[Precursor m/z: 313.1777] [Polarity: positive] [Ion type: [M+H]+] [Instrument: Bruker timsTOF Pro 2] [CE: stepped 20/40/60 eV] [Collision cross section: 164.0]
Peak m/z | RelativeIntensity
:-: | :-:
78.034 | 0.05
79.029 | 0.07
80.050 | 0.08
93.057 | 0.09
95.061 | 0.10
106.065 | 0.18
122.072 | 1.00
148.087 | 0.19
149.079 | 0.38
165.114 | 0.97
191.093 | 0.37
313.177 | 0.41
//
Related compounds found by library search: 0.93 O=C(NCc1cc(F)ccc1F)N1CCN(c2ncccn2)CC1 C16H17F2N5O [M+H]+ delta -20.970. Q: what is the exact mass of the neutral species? 312.1699. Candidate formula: C16H20N6O. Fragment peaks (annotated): 191.093 C9H11N4O+; 165.114 C8H13N4+; 148.087 C8H10N3+; 122.072 C6H8N3+; 106.065 C7H8N+. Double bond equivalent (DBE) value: 10. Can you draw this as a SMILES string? c1(CCNC(=O)N2CCN(c3ncccn3)CC2)cccnc1.
